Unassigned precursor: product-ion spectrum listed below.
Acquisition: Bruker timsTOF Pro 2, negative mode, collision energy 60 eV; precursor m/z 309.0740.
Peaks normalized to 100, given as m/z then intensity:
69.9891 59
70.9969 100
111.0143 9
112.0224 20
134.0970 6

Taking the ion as [M-H]-, the neutral mass is 309.0740 + 1.0073 = 310.0813 Da.
Elemental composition C14H18N2O2S2 (+1.0 ppm, RDBE 7), picked from 66 formulas within 10 ppm.
Formulas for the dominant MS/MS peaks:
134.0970 C9H12N-, loss of C5H5NO2S2
112.0224 C5H6NS-, loss of C9H11NO2S
111.0143 C5H5NS-, loss of C9H12NO2S
Substructure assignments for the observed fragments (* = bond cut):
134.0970 *Nc1c(C)cccc1CC
112.0224 *c1sc(C)nc1C
111.0143 *c1sc(C)nc1C
The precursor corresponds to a C14H18N2O2S2 species with structure CCc1cccc(C)c1NS(=O)(=O)c1sc(C)nc1C.
